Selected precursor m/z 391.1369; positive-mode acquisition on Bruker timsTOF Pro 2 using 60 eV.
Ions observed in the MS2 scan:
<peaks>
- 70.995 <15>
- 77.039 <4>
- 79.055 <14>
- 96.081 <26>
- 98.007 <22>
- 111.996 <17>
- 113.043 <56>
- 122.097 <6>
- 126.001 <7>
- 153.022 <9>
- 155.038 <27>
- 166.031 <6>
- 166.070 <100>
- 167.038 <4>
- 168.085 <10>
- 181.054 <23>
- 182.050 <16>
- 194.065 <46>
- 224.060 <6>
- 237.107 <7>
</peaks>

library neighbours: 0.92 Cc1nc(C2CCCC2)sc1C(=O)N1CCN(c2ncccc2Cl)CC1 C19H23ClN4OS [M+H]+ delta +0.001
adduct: [M+H]+
neutral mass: 390.1281
formula: C19H23ClN4OS
fragments: 194.065 C10H12NOS+, 182.050 C8H9ClN3+, 166.070 C9H12NS+, 111.996 C5H3ClN+, 98.007 C4H4NS+
smiles: Cc1nc(C2CCCC2)sc1C(=O)N1CCN(c2ccc(Cl)cn2)CC1
